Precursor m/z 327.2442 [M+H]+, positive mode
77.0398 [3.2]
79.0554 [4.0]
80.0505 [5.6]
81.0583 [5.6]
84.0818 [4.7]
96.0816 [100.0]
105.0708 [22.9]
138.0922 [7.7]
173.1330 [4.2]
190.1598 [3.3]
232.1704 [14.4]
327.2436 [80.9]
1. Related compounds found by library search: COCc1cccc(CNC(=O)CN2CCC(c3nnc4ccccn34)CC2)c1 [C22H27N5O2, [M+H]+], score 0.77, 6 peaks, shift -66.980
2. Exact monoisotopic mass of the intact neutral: 326.2358
3. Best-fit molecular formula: C21H30N2O
4. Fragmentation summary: 232.1704 C15H22NO+, 173.1330 C13H17+, 138.0922 C8H12NO+, 105.0708 C8H9+, 96.0816 C6H10N+, 84.0818 C5H10N+, 81.0583 C5H7N+, 80.0505 C5H6N+
5. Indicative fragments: 84.0818 = tetrahydropyridinium (piperidine type); 77.0398 = phenyl
6. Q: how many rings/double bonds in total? 8
7. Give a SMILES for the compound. O=C(NCC1(c2cccc(C)c2)CCCC1)C1CC12CCCNC2
8. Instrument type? Bruker timsTOF Pro 2
9. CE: 20/40/60 eV combined
10. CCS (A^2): 183.6
